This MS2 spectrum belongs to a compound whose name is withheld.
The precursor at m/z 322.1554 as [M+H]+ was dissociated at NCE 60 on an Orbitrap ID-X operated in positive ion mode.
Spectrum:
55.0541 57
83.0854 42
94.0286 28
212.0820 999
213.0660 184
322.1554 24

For [M+H]+ the neutral molecule weighs 322.1554 - 1.0073 = 321.1481.
formula_candidates=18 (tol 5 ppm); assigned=C19H19N3O2; error=+1.2 ppm; rdbe=12
MS2 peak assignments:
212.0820 C12H10N3O+, loss of C7H10O
83.0854 C6H11+, loss of C13H9N3O2
55.0541 C4H7+, loss of C15H13N3O2
Structural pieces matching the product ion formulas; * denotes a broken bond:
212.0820 *Nc1ccc(-c2nc3ncccc3o2)cc1
83.0854 *C1CCCCC1
The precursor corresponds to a C19H19N3O2 species with structure O=C(Nc1ccc(-c2nc3ncccc3o2)cc1)C1CCCCC1.
